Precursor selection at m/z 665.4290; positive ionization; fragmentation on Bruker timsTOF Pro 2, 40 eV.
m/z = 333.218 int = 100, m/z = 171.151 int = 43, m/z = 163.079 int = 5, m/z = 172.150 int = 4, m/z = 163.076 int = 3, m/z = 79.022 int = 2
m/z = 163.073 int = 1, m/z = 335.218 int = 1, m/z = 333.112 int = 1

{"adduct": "[2M+H]+", "formula": "C19H28N2O3", "precursor_ion": "C38H57N4O6+", "smiles": "CC(C)c1ccc(C(=O)N2CCN(C3CCOCC3)CC2)c(O)c1", "name": "2-[4-(oxan-4-yl)piperazine-1-carbonyl]-5-(propan-2-yl)phenol"}
